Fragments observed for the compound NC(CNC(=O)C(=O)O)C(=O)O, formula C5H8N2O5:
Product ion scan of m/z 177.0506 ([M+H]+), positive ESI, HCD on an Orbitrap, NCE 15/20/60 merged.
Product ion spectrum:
- dominant (over 30%): 42.0337	59.0601	87.0550	88.0390	105.0655	116.0339
- intermediate (5 to 30%): 70.0284	160.0238	177.0506
